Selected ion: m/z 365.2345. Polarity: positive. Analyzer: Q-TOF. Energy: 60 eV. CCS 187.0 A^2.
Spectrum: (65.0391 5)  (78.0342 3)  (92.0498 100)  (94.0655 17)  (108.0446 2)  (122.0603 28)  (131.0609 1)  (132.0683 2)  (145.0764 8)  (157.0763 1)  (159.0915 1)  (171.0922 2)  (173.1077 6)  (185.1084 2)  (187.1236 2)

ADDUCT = [M+H]+
FRAGMENTS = 173.1077 C11H13N2+, 145.0764 C9H9N2+, 122.0603 C7H8NO+, 94.0655 C6H8N+, 92.0498 C6H6N+, 65.0391 C5H5+
FORMULA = C22H28N4O
RDBE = 11
SMILES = COc1ncccc1CN1CCCC(c2nc3ccccc3n2C(C)C)C1
